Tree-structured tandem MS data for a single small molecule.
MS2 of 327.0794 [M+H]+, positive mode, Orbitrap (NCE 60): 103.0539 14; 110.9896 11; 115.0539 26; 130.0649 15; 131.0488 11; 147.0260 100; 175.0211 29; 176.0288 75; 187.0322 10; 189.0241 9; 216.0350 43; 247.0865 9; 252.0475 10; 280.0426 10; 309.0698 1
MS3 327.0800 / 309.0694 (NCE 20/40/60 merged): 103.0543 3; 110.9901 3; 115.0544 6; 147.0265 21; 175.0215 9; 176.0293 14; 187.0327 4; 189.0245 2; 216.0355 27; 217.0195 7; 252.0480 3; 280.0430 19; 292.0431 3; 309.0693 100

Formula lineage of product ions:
C17H15N2O3S+, minus H2O gives C17H13N2O2S+
{"formula": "C17H14N2O3S", "smiles": "s1c(-c2ccco2)ccc1C(O)CNc1nc2ccccc2o1"}
